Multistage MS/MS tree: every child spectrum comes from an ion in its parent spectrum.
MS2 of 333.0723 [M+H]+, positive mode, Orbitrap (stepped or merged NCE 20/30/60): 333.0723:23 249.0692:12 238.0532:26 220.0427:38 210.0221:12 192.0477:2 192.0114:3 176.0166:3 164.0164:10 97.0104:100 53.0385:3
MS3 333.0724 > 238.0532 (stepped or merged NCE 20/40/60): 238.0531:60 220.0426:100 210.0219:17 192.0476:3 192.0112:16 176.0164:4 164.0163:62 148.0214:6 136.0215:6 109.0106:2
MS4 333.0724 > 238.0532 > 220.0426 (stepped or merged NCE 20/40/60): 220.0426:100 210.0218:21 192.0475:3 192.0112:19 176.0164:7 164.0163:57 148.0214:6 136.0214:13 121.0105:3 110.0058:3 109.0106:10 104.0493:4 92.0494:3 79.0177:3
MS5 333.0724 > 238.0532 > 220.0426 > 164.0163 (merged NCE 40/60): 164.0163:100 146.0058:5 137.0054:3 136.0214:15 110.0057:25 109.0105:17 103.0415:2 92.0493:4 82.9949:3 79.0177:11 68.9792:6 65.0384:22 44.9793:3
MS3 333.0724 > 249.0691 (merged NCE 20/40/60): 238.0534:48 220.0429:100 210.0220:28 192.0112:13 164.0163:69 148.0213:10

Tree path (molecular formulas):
C16H17N2O2S2+ -(C4H4S)-> C12H13N2O2S+
What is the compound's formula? C16H16N2O2S2
Proper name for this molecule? 5-ETHYL-2-METHYL-4-OXO-N-[(THIOPHEN-2-YL)METHYL]-4H,5H-THIENO[3,2-C]PYRIDINE-3-CARBOXAMIDE
Structure, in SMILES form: CCn1ccc2sc(C)c(C(=O)NCc3cccs3)c2c1=O
